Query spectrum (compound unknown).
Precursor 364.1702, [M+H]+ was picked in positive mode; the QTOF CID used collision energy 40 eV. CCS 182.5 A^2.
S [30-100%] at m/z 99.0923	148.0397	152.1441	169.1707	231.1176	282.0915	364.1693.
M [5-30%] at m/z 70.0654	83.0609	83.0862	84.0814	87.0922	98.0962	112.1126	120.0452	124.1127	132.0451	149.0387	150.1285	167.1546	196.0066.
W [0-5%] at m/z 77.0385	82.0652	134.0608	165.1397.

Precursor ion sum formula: C18H26N3O3S+. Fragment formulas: 169.1707 C10H21N2+, 152.1441 C10H18N+, 99.0923 C5H11N2+. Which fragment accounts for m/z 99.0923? C5H11N2+. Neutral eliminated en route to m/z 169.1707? C8H5NO3S. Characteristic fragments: 70.0654 = pyrrolinium (proline/pyrrolidine immonium). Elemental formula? C18H25N3O3S. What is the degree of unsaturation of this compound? 8. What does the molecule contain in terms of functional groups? tertiary amine, sulfonamide, benzene ring, pyrrolidine. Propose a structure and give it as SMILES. O=S(=O)(Cc1noc2ccccc12)NC1CCN(CC2CCCC2)C1. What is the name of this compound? 1-(1,2-benzoxazol-3-yl)-N-[1-(cyclopentylmethyl)pyrrolidin-3-yl]methanesulfonamide.
